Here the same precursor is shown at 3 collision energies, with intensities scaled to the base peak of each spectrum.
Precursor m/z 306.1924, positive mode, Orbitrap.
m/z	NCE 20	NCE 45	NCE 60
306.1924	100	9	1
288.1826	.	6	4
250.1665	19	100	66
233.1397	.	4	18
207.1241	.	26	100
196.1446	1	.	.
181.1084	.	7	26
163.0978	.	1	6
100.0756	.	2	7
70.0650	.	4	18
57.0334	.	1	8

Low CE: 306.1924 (C15H24N5O2+) most intense. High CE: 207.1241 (C10H15N4O+) most intense.
Adduct:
[M+H]+
What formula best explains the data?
C15H23N5O2
Connectivity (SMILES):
CCC(=O)N1CCN(c2cc(N3CCOCC3)cnn2)CC1
